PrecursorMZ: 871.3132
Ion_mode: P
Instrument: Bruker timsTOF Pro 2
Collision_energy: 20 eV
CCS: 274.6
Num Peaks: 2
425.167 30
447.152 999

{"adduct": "[2M+Na]+", "formula": "C21H23F3N2O4"}
